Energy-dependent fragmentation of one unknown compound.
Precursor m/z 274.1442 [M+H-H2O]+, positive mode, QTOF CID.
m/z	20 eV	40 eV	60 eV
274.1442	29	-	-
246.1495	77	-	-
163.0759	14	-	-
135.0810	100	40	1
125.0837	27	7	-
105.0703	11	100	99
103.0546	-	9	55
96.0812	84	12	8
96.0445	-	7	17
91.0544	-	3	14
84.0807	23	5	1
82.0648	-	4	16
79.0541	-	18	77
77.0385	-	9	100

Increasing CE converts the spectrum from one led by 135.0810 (C9H11O+) to one led by 77.0385 (C6H5+).
FORMULA: C16H21NO4
SMILES: Cc1ccc(C)c(OCC(=O)NCC2(C(=O)O)CCC2)c1
